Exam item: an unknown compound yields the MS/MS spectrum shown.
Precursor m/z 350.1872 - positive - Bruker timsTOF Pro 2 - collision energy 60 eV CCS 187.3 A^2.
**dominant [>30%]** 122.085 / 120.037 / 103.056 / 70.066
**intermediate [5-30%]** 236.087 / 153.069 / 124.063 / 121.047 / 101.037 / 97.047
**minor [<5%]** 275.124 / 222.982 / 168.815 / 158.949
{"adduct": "[M+H]+", "fragments": "120.037 C8H5F+, 97.047 C6H6F+, 70.066 C4H8N+", "diagnostic_ions": "70.066 = pyrrolinium (proline/pyrrolidine immonium)", "formula": "C18H24FN3O3", "groups": "amide, methoxy, urea, benzene ring, pyrrolidine, aryl fluoride", "name": "N2-cyclopropyl-N1-[1-(2-fluoro-6-methoxyphenyl)ethyl]pyrrolidine-1,2-dicarboxamide", "smiles": "COc1cccc(F)c1C(C)NC(=O)N1CCCC1C(=O)NC1CC1"}
